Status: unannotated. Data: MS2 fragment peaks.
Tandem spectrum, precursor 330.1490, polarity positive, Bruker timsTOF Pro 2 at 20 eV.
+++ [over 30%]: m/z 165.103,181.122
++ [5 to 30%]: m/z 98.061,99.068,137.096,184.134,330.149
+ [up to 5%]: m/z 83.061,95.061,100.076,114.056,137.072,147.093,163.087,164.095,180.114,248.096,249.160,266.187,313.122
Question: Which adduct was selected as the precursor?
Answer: [M+H]+
Question: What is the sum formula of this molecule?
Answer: C14H23N3O4S
Question: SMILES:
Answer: Cn1cc(C2OCCCC2NS(=O)(=O)CC2CCCO2)cn1
